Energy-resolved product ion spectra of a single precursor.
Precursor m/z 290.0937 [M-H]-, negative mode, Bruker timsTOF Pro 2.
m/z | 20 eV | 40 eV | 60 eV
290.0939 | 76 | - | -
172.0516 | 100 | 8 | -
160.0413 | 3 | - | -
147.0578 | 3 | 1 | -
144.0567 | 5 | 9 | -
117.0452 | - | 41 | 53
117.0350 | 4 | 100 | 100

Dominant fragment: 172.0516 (C9H6N3O-) at low energy, 117.0350 (C8H5O-) at high energy.
Question: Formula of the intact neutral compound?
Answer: C17H13N3O2
Question: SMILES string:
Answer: c1cccc2[nH]c(CNC(=O)c3cc4ccccc4o3)nc12
Question: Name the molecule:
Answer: N-[(1H-1,3-benzodiazol-2-yl)methyl]-1-benzofuran-2-carboxamide
